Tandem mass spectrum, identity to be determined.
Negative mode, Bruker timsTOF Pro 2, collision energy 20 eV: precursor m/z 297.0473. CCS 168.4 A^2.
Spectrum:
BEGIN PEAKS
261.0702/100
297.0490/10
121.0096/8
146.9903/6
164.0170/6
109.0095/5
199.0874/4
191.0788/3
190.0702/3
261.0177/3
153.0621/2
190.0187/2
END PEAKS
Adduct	[M-H]-
Formula	C13H15ClN2O2S
Smiles	NC(=O)C1CCCN1C(=O)C1CC1c1ccc(Cl)s1
Name	(2R)-1-[(1R,2R)-2-(5-chlorothiophen-2-yl)cyclopropanecarbonyl]pyrrolidine-2-carboxamide
